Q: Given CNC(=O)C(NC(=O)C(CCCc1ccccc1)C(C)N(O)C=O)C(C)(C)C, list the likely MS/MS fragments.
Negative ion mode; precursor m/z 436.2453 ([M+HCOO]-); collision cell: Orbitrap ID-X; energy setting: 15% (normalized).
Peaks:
strong (>30%): 390.238 [C21H32N3O4-]
medium (5-30%): 44.998 [CHO2-] 329.222 [C20H29N2O2-]
weak (<5%): 344.233 [C20H30N3O2-]
